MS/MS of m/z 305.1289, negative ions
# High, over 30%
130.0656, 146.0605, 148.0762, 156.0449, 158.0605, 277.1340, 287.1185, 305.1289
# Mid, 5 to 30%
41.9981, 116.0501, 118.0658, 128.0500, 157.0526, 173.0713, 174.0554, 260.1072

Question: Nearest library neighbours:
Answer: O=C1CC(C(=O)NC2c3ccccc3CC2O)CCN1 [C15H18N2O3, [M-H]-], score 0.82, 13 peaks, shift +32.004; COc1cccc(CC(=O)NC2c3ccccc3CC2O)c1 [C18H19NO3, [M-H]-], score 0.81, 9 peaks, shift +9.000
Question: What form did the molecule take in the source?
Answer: [M-H]-
Question: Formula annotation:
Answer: C19H18N2O2
Question: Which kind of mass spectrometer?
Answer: Orbitrap ID-X
Question: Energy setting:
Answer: NCE 30
